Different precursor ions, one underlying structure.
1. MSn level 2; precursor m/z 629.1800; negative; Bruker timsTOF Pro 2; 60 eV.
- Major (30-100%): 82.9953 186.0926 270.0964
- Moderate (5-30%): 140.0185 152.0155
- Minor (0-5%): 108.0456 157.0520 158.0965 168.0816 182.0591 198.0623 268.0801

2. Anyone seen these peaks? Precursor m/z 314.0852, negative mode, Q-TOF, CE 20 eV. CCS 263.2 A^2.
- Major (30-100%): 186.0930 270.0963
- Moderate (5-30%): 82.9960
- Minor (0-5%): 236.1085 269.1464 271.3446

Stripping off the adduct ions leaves 315.0936 from 629.1800 as [2M-H]-, 315.0925 from 314.0852 as [M-H]-.
Deduce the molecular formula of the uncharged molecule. C17H17NO3S
Can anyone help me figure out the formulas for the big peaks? from the [M-H]- precursor, 270.0963 C16H16NOS-; 186.0930 C12H12NO-; 82.9960 C4H3S-
Write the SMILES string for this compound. O=C(c1cccs1)N1CCC(C(=O)O)(c2ccccc2)CC1
What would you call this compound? 4-phenyl-1-(thiophene-2-carbonyl)piperidine-4-carboxylic acid
